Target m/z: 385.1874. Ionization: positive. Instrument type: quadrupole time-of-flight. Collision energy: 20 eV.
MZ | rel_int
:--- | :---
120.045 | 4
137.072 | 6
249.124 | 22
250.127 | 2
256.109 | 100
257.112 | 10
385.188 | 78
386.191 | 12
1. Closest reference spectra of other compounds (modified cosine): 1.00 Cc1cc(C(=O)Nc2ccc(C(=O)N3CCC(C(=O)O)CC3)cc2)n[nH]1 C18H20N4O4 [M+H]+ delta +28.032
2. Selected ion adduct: [M+H]+
3. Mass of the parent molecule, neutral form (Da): 384.1798
4. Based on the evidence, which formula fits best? C20H24N4O4
5. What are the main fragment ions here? 256.109 C14H14N3O2+, 249.124 C13H17N2O3+, 137.072 C7H9N2O+, 120.045 C7H6NO+
6. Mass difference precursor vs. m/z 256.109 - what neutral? C6H11NO2
7. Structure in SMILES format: CCCc1cc(C(=O)Nc2ccc(C(=O)N3CCC(C(=O)O)CC3)cc2)[nH]n1
8. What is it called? 1-[4-(3-propyl-1H-pyrazole-5-amido)benzoyl]piperidine-4-carboxylic acid
